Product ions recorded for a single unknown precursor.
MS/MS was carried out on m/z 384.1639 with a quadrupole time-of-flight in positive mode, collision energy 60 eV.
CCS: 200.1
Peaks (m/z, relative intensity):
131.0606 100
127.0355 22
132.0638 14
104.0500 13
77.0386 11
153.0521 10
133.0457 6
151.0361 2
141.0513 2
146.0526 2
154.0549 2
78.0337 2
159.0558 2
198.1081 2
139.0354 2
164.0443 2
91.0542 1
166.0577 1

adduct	[M+H]+
formula	C20H19F2N5O
smiles	O=C(Cc1ccc(-n2cnnn2)cc1)N1CCC(c2cccc(F)c2F)CC1
